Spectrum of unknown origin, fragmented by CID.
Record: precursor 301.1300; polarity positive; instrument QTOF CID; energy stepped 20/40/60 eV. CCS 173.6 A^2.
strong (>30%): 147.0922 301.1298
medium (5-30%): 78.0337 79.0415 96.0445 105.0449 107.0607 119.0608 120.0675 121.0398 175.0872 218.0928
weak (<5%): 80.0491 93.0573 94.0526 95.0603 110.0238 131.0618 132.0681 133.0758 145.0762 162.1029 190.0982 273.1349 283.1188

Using [M+H]+, the arithmetic 301.1300 - 1.0073 gives 300.1227 Da for M.
Considering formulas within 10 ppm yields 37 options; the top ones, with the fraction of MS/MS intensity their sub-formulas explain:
C15H16N4O3 +1.6 ppm, 100%
C13H21N2O4P -3.9 ppm, 100%
C10H17ClN8O +4.5 ppm, 100%
C9H17N8O2P +5.0 ppm, 100%
C13H15F3N4O +9.8 ppm, 100%
Fragment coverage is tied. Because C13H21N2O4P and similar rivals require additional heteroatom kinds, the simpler C15H16N4O3 is chosen (+1.6 ppm; RDBE 10).
Proposed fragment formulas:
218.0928 C11H12N3O2+, loss of C4H5NO
175.0872 C10H11N2O+, loss of C5H6N2O2
147.0922 C9H11N2+, loss of C6H6N2O3
119.0608 C7H7N2+, loss of C8H10N2O3
107.0607 C6H7N2+, loss of C9H10N2O3
Which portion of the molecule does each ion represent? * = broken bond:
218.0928 *C(=O)NC1CCCN(c2cccnc2)C1=O
175.0872 *C1CCCN(c2cccnc2)C1=O
119.0608 *CCN(*)c1cccnc1
107.0607 *CN(*)c1cccnc1
This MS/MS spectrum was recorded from Cc1cc(C(=O)NC2CCCN(c3cccnc3)C2=O)no1, which has the formula C15H16N4O3.
